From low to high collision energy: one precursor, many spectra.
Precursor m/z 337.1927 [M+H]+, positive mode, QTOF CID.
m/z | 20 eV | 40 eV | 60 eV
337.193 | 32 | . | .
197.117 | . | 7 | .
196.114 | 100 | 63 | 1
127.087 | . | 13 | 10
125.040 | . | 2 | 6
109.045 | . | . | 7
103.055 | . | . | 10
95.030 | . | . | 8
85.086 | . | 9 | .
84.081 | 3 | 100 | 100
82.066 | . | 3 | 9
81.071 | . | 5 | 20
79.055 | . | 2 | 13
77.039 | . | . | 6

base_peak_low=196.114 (C11H15FNO+); base_peak_high=84.081 (C5H10N+)
For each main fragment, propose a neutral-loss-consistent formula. 196.114 C11H15FNO+, 127.087 C6H11N2O+, 103.055 C8H7+, 84.081 C5H10N+, 81.071 C6H9+. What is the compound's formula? C18H25FN2O3. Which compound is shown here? (2S)-2-[(4-fluorophenoxy)methyl]-N-[(1r,4r)-4-hydroxycyclohexyl]pyrrolidine-1-carboxamide. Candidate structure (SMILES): O=C(NC1CCC(O)CC1)N1CCCC1COc1ccc(F)cc1.
